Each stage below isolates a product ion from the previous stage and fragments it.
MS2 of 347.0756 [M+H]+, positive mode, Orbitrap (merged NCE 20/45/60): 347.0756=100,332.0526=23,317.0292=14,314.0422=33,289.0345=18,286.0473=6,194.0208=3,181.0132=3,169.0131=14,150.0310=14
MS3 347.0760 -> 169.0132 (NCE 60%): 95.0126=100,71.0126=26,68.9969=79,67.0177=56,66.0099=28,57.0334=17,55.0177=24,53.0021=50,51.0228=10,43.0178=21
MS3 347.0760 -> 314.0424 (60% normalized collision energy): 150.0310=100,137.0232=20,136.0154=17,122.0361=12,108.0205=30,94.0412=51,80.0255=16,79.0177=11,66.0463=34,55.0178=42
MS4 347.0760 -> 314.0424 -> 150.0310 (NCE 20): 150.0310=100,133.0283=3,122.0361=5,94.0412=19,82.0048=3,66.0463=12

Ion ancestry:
C17H15O8+ -(CH5O)-> C16H10O7+ -(C8H4O4)-> C8H6O3+
{"formula": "C17H14O8", "smiles": "COc1c(O)ccc(O)c1-c1cc(=O)c2c(O)cc(O)c(OC)c2o1", "name": "Ganhuangenin", "main_family": "Lamiaceae"}
